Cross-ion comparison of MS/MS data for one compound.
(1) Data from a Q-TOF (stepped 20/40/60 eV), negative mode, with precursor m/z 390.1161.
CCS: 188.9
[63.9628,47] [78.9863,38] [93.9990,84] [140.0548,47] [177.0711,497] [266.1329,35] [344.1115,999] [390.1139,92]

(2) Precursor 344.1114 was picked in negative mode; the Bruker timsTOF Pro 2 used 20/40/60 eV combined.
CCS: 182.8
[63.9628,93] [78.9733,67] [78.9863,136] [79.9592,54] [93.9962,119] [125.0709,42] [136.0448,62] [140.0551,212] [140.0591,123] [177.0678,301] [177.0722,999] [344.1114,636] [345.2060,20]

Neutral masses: 345.1179 from 390.1161 as [M+HCOO]-; 345.1187 from 344.1114 as [M-H]-.
formula: C14H23N3O3S2
fragments: from the [M+HCOO]- precursor, 344.1115 C14H22N3O3S2-, 266.1329 C13H20N3OS-, 140.0548 C7H10NS-, 78.9863 CH3O2S-, 63.9628 O2S-
smiles: Cc1ccc(C(C)NC(=O)NC2CCCN(S(C)(=O)=O)C2)s1
